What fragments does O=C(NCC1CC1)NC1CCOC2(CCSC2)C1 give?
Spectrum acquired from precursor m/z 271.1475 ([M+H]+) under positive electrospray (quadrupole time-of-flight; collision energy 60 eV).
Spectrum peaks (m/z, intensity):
**TALL (30-100%)** 77.0389 [C6H5+]	97.0113 [C5H5S+]	105.0705 [C8H9+]	91.0549 [C7H7+]
**MEDIUM (5-30%)** 79.0543 [C6H7+]	93.0704 [C7H9+]	85.0102 [C4H5S+]	103.0549	113.0421 [C6H9S+]	99.0264 [C5H7S+]	111.0261 [C6H7S+]	74.0601 [C3H8NO+]
